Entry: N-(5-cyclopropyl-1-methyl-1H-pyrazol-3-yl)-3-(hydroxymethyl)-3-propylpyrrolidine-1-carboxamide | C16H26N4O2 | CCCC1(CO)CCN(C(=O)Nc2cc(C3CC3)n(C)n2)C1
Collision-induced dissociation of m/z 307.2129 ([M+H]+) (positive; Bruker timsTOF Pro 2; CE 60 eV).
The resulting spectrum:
mz,intensity,formula
68.0497,35,C4H6N+
70.0655,30,C4H8N+
80.0497,26,C5H6N+
82.0656,28,C5H8N+
84.0809,27,C5H10N+
94.0656,29,C6H8N+
98.0966,26,C6H12N+
109.0765,33,C6H9N2+
124.0515,33,C5H6N3O+
126.1285,44,C8H16N+
136.0509,76,C6H6N3O+
164.0823,100,C8H10N3O+
Ion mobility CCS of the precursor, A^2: 181.2
